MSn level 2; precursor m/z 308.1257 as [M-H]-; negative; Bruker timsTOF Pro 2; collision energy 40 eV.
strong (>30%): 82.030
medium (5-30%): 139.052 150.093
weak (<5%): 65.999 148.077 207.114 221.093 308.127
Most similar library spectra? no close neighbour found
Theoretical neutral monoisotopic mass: 309.1325
Candidate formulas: C14H25ClFNOS (+0.1 ppm), C14H19N3O5 (+1.6 ppm), C14H22ClF2NO2 (+7.3 ppm); 30 CHNOPSFCl formulas within 10 ppm
Composition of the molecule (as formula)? C14H19N3O5
Ring/double-bond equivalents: 7
Does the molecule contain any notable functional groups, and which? carboxylic acid; amide; pyrrolidine; pyrimidine
Proposed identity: 1-(1,3-dimethyl-2,4-dioxo-1,2,3,4-tetrahydropyrimidine-5-carbonyl)-3-ethylpyrrolidine-3-carboxylic acid
2D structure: CCC1(C(=O)O)CCN(C(=O)c2cn(C)c(=O)n(C)c2=O)C1
